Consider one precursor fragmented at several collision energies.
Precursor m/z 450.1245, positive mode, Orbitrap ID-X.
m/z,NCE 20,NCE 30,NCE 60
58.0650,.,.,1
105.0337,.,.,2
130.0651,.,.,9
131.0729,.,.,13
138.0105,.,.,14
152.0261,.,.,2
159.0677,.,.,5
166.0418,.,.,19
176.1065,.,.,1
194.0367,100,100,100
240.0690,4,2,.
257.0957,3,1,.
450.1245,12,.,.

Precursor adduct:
[M+H]+
Which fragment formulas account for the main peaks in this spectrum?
194.0367 C10H9ClNO+, 166.0418 C9H9ClN+, 138.0105 C7H5ClN+, 131.0729 C9H9N+
Formula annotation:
C21H24ClN3O4S
Give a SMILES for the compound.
CCN(CC)S(=O)(=O)c1ccc(C(=O)NC2CC(=O)N(c3ccc(Cl)cc3)C2)cc1
